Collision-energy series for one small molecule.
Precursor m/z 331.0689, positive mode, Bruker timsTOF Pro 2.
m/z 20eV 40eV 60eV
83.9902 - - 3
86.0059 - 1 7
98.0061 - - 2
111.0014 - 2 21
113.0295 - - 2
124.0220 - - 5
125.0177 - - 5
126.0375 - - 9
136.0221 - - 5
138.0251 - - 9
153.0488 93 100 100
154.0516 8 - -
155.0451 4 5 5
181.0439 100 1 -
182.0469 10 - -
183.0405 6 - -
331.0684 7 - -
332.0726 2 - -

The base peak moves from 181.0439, C8H9N2OS+, at the lowest energy to 153.0488, C7H9N2S+, at the highest.
What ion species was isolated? [M+H]+
MolecularFormula: C15H14N4OS2
Any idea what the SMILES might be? O=C(Nc1nc2ccccc2s1)C1CCCN1c1nccs1
Which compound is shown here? N-(1,3-benzothiazol-2-yl)-1-(1,3-thiazol-2-yl)pyrrolidine-2-carboxamide
